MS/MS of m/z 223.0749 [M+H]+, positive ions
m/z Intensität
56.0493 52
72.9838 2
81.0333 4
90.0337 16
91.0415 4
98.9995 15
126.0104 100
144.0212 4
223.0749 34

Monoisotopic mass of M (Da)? 222.0672. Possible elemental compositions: C7H14N2O4S (+0.9 ppm), C7H11F5O2 (-1.3 ppm), C10H11ClN4 (+1.8 ppm), C10H10F4O (+3.8 ppm), C8H7FN6O (+4.9 ppm); 9 CHNOPSFCl formulas within 5 ppm. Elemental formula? C10H11ClN4. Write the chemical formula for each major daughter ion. 126.0104 C6H5ClN+; 91.0415 C6H5N+; 90.0337 C6H4N+; 56.0493 C3H6N+. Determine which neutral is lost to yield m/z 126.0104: C4H7N3. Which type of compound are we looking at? Halopyridines. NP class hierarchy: Alkaloids; Nicotinic acid alkaloids. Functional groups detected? nitrile, pyridine, aryl chloride. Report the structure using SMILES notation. CC(=NC#N)N(C)Cc1ccc(Cl)nc1. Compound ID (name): Acetamiprid. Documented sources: Streptomyces canus. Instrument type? Orbitrap ID-X. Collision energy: merged NCE 20/30/60.
